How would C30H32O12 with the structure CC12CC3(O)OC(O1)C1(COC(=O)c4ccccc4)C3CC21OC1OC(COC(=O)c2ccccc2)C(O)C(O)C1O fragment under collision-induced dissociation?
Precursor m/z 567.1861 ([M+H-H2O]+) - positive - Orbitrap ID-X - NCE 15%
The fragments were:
[105.0333, 43],
[127.0388, 13],
[151.0753, 14],
[161.0596, 11],
[179.0702, 100],
[249.0757, 64],
[267.0865, 43],
[427.1389, 11]
